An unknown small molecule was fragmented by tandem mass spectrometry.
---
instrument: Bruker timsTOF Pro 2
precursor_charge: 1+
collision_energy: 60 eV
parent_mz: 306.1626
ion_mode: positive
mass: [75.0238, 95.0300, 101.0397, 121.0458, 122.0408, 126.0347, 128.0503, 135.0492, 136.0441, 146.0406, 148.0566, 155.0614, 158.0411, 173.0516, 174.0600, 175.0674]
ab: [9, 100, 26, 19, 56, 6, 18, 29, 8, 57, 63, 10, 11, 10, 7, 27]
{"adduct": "[M+H]+", "neutral_mass": "305.1540", "precursor_ion": "C16H21FN3O2+", "fragments": "175.0674 C10H8FN2+, 146.0406 C9H5FN+, 95.0300 C6H4F+", "formula": "C16H20FN3O2", "rdbe": "8", "groups": "alcohol; secondary amine; benzene ring; pyrazole; aryl fluoride", "smiles": "OC1(CNCc2cnn(-c3ccc(F)cc3)c2)CCOCC1"}
